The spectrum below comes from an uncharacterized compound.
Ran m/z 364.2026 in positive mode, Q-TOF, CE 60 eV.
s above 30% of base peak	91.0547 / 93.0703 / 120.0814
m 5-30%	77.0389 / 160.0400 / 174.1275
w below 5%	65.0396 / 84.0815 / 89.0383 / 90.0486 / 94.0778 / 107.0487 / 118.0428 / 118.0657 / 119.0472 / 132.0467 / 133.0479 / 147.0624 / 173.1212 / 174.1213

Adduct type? [M+H-CH3OH]+. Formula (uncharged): C23H29N3O3. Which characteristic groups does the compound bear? amide; methoxy; urea; benzene ring; piperidine. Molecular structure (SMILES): COCc1ccccc1CNC(=O)NCc1ccc(C(=O)N2CCCCC2)cc1.
